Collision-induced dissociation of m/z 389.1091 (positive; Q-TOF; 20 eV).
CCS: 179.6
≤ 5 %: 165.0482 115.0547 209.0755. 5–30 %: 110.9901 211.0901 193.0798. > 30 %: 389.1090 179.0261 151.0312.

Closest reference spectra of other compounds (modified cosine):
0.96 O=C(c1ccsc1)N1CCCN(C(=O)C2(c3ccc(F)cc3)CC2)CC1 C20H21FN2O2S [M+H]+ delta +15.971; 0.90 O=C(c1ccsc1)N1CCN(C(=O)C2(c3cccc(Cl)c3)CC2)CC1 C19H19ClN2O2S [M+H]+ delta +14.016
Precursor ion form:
[M+H]+
Neutral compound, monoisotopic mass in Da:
388.1012
Q: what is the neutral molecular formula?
C20H21ClN2O2S
Propose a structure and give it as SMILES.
O=C(c1ccsc1)N1CCCN(C(=O)C2(c3cccc(Cl)c3)CC2)CC1
